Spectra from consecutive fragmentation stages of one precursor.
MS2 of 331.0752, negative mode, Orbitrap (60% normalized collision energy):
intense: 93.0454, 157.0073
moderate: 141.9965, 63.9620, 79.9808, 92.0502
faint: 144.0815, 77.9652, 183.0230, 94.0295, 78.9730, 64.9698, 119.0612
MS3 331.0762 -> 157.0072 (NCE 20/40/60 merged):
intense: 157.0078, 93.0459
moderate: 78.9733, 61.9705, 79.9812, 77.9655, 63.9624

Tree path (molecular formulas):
C16H15N2O4S- -(C11H10O2)-> C5H5N2O2S-
1. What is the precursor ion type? [M-H]-
2. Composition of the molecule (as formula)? C16H16N2O4S
3. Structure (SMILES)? O=C(O)c1ncccc1S(=O)(=O)NC1CCc2ccccc2C1
